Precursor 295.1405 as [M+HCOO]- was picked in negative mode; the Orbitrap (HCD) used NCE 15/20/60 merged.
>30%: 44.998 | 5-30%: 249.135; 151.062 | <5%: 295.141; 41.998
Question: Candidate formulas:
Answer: C7H19ClN8 (+0.7 ppm), C12H26OS2 (-0.8 ppm), C11H22O6 (+2.6 ppm), C12H18N4O2 (-2.7 ppm)
Question: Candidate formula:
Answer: C12H18N4O2
Question: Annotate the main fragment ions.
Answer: 249.135 C12H17N4O2-; 151.062 C6H7N4O-
Question: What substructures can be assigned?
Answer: alcohol; urea
Question: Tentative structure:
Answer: O=C(NCCC1(O)CCC1)NCc1cccnn1
